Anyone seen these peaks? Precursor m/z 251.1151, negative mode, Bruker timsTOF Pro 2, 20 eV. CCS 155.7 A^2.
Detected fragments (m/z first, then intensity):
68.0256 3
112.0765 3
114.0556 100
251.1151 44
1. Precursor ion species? [M-H]-
2. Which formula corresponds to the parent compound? C11H16N4O3
3. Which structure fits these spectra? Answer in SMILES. O=C(O)C1CCCN1C(=O)CCCn1cncn1
